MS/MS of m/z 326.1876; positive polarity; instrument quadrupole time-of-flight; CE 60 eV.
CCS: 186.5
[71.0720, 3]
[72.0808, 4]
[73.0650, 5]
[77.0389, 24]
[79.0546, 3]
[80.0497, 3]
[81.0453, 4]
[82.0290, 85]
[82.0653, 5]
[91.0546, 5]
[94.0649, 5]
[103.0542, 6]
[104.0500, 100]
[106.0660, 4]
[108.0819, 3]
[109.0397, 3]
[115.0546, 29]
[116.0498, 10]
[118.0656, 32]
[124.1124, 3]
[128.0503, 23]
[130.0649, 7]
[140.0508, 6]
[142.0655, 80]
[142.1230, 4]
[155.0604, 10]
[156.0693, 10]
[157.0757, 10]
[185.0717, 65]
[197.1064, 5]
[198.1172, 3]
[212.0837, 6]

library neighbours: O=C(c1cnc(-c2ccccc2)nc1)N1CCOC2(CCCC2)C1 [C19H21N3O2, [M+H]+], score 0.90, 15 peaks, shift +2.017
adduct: [M+H]+
formula: C19H23N3O2
name: 2,2,6,6-tetramethyl-4-(2-phenylpyrimidine-5-carbonyl)morpholine
smiles: CC1(C)CN(C(=O)c2cnc(-c3ccccc3)nc2)CC(C)(C)O1
